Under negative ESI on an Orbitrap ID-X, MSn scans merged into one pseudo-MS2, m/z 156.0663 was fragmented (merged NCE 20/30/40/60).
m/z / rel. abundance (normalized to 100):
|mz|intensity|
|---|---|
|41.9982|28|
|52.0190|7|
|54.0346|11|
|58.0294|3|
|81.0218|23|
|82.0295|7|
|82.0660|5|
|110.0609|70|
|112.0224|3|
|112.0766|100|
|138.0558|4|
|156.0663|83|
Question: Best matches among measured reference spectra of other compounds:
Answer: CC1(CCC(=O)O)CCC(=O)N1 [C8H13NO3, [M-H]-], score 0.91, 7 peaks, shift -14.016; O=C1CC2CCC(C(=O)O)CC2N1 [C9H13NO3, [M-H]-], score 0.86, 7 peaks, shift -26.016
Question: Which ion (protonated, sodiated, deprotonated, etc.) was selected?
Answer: [M-H]-
Question: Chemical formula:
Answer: C7H11NO3
Question: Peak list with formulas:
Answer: 112.0766 C6H10NO-; 110.0609 C6H8NO-; 41.9982 CNO-
Question: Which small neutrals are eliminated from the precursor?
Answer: CO2 (carbon dioxide) to 112.0766; CH2O2 (formic acid (or H2O + CO)) to 110.0609
Question: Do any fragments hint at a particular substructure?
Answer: 41.9982 = cyanate
Question: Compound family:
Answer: Organoheterocyclic compounds / Pyrrolidines
Question: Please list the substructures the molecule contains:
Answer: carboxylic acid, lactam
Question: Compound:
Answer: 3-(5-oxopyrrolidin-2-yl)propanoic acid
Question: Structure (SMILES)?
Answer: O=C(O)CCC1CCC(=O)N1
